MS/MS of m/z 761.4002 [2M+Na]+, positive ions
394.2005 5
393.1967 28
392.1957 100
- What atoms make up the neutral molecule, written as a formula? C21H27N3O3
- Instrument: Bruker timsTOF Pro 2
- CE: 60 eV
- CCS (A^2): 282.9
